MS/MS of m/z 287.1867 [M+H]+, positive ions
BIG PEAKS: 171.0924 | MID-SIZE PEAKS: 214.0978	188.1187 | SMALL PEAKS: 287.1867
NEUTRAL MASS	286.1794
FORMULA	C16H22N4O
PRECURSOR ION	C16H23N4O+
FRAGMENTS	214.0978 C12H12N3O+, 188.1187 C11H14N3+, 171.0924 C11H11N2+
GROUPS	urea; benzene ring; imidazole
SMILES	CC(C)CNC(=O)NC(c1ccccc1)c1nccn1C
INSTRUMENT	Bruker timsTOF Pro 2
COLLISION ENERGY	20 eV
CCS	170.3
